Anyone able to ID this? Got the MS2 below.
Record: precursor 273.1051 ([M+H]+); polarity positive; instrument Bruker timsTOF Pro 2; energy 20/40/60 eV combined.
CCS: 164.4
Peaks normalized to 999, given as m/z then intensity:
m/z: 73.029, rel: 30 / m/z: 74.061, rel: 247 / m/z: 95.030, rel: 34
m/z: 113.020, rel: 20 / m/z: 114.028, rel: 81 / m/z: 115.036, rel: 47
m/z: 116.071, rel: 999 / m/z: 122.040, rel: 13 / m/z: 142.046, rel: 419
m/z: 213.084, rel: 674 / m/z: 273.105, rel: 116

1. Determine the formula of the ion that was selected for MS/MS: C12H15F2N2O3+
2. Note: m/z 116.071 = C5H10NO2+
3. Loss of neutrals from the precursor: C2H4O2 (acetic acid) to 213.084
4. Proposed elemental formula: C12H14F2N2O3
5. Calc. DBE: 6
6. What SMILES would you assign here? CN(CCC(=O)O)CC(=O)Nc1cc(F)cc(F)c1
